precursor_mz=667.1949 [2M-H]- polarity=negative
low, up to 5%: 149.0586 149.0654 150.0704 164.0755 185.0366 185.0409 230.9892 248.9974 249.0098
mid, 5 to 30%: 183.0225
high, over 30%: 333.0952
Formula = C13H22N2O4S2
Fragments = 183.0225 C7H7N2O2S-, 149.0654 C6H13O2S-
Name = 3-[(3,3-dimethylbutanesulfonamido)methyl]benzene-1-sulfonamide
Smiles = CC(C)(C)CCS(=O)(=O)NCc1cccc(S(N)(=O)=O)c1
Instrument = Bruker timsTOF Pro 2
Collision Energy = 60 eV
Ccs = 251.7
